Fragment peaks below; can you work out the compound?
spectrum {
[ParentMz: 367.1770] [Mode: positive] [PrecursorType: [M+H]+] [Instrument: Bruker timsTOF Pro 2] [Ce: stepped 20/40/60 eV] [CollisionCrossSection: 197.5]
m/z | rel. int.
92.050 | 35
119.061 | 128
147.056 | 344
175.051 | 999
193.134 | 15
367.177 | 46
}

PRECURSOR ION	C20H23N4O3+
FORMULA	C20H22N4O3
SMILES	C1CN(c2cccc(OC)c2)CCN1C(=O)c1ccc2[nH]c(=O)n(C)c2c1
NAME	6-[4-(3-methoxyphenyl)piperazine-1-carbonyl]-1-methyl-2,3-dihydro-1H-1,3-benzodiazol-2-one
